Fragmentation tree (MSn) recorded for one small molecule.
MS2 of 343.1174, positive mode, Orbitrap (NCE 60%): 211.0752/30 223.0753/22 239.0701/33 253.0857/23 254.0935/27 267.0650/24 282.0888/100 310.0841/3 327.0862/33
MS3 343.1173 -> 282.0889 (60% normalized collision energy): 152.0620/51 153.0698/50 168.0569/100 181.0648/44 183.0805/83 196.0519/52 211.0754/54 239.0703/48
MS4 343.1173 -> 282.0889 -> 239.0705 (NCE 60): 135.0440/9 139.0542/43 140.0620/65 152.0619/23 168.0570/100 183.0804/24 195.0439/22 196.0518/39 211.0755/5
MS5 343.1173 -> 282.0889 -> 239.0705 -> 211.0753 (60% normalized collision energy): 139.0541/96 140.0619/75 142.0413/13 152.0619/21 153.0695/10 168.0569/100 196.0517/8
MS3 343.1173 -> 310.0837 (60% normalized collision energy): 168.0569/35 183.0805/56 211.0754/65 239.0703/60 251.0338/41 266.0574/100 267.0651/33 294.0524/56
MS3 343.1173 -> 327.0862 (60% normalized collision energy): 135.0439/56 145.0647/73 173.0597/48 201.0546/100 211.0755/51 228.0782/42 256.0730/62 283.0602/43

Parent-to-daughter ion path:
C19H19O6+ -(C2H5O2)-> C17H14O4+ -(C2H3O)-> C15H11O3+ -(CO)-> C14H11O2+
C19H19O6+ -(CH5O)-> C18H14O5+
C19H19O6+ -(CH4)-> C18H15O6+
Q: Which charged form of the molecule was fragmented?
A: [M+H]+
Q: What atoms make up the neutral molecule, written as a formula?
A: C19H18O6
Q: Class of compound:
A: Phenylpropanoids and polyketides / Flavonoids
Q: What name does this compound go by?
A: Tetramethylkaempferol
Q: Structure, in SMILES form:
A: COc1ccc(-c2oc3cc(OC)cc(OC)c3c(=O)c2OC)cc1
Q: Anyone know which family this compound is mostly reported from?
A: Zingiberaceae
